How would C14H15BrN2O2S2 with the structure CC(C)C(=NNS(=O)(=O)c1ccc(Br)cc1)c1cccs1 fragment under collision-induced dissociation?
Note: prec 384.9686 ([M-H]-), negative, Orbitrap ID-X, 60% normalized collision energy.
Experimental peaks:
major (>30%): 78.918 [Br-] | moderate (5-30%): 170.944 218.911 [C6H4BrO2S-] | minor (<5%): 96.929
